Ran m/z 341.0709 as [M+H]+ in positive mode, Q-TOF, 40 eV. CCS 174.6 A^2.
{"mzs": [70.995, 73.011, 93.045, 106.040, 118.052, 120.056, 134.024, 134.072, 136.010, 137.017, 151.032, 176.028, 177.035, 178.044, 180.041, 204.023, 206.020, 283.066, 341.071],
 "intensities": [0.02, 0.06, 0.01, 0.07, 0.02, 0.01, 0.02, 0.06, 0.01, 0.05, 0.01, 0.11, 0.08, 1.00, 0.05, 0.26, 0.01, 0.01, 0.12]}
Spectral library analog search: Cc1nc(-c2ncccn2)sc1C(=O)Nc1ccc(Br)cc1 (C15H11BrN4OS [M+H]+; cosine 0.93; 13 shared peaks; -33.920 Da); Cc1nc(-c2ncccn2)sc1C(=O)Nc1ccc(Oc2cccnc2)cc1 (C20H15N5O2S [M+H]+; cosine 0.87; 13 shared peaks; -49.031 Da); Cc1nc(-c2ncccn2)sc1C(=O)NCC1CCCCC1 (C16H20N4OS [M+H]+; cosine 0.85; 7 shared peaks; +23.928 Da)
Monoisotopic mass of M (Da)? 340.0630
Formula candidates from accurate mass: C16H12N4O3S (+1.8 ppm), C10H14F2N4O5S (-4.9 ppm), C16H9FN4O4 (+8.4 ppm), C11H16ClF2N4O2P (-9.2 ppm); 118 CHNOPSFCl formulas within 10 ppm
Which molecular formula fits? C16H12N4O3S
Precursor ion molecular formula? C16H13N4O3S+
What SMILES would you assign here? Cc1nc(-c2ncccn2)sc1C(=O)Nc1ccc2c(c1)OCO2
